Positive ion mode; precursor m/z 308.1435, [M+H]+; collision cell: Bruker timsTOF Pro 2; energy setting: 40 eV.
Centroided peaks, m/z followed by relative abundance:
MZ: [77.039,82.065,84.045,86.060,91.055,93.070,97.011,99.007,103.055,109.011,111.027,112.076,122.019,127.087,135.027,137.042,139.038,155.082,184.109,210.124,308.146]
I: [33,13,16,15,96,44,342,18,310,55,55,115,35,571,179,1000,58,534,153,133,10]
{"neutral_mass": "307.1354", "precursor_ion": "C15H22N3O2S+", "fragments": "155.082 C7H11N2O2+, 137.042 C8H9S+, 135.027 C8H7S+, 127.087 C6H11N2O+, 97.011 C5H5S+", "formula": "C15H21N3O2S", "rdbe": "7", "groups": "imide; tertiary amine; urea; pyrrolidine; thiophene", "smiles": "C1(=O)N(CCN2CCCC2c2ccsc2)C(=O)NC1(C)C"}
